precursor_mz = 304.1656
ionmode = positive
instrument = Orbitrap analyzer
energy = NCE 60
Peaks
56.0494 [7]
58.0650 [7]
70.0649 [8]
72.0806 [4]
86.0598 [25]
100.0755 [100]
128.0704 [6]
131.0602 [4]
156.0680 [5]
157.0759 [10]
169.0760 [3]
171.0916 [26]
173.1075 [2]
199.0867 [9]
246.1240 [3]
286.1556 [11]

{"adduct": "[M+H]+", "neutral_mass": "303.1583", "neutral_losses": "H2O (water) to 286.1556", "formula": "C16H21N3O3", "rdbe": "8", "smiles": "CCC(O)c1nc2ccccc2n1CC(=O)N1CCOCC1"}
